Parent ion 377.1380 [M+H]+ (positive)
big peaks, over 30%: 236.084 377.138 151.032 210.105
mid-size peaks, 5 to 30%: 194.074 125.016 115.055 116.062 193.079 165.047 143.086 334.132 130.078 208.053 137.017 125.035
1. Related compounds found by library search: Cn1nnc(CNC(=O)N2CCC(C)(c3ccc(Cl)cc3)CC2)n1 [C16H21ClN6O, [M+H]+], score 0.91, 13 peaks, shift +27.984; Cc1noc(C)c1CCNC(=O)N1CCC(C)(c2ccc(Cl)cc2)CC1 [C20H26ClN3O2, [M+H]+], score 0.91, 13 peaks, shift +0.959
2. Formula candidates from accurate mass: C18H21ClN4O3 (+1.3 ppm), C15H25Cl2F3N2O (+3.0 ppm), C12H22F2N2O9 (+3.7 ppm), C24H16N4O (-4.5 ppm); 127 CHNOPSFCl formulas within 10 ppm
3. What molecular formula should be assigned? C18H21ClN4O3
4. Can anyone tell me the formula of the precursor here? C18H22ClN4O3+
5. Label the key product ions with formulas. 236.084 C13H15ClNO+, 210.105 C12H17ClN+, 151.032 C9H8Cl+
6. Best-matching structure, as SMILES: CC1(c2ccc(Cl)cc2)CCN(C(=O)NCc2cc(C(N)=O)no2)CC1
7. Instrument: Bruker timsTOF Pro 2
8. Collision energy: 20/40/60 eV combined
9. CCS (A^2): 190.1
